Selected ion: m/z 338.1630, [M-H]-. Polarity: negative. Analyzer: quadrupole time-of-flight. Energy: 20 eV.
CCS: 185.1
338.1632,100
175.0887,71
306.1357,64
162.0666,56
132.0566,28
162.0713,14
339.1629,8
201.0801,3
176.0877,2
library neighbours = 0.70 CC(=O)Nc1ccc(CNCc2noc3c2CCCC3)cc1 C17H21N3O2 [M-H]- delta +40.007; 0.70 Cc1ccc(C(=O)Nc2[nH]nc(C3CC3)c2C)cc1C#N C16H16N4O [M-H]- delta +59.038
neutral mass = 339.1695
formula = C18H21N5O2
smiles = COc1c(C(=O)NC(C)CNc2ccccc2)cnc2c1cnn2C
name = 4-methoxy-1-methyl-N-[1-(phenylamino)propan-2-yl]-1H-pyrazolo[3,4-b]pyridine-5-carboxamide
